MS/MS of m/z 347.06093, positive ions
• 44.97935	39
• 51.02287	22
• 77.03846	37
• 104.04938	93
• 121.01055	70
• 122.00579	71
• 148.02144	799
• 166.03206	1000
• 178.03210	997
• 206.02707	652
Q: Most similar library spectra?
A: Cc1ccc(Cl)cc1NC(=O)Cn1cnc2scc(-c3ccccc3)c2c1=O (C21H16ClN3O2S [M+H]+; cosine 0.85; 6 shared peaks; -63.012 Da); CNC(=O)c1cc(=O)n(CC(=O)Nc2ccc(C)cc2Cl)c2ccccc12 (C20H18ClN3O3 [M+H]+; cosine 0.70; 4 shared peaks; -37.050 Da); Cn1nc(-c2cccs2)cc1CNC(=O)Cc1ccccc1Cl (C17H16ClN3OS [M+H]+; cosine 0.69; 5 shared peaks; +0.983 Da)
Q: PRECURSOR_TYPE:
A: [M+H]+
Q: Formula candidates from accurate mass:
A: C13H14O11 (+0.1 ppm), C11H16F2O8S (+0.7 ppm), C17H15ClN2O2S (-1.8 ppm), C11H14ClF3N2O5 (-2.0 ppm); 60 CHNOPSFCl formulas within 5 ppm
Q: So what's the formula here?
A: C17H15ClN2O2S
Q: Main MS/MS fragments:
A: 206.02707 C10H8NO2S+; 178.03210 C9H8NOS+; 166.03206 C8H8NOS+; 148.02144 C8H6NS+; 104.04938 C7H6N+
Q: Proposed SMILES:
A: Cc1cc2c(=O)n(CC(=O)Nc3cc(Cl)ccc3C)ccc2s1
Q: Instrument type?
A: Orbitrap ID-X, MSn scans merged into one pseudo-MS2
Q: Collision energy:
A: stepped or merged NCE 15/20/40/60
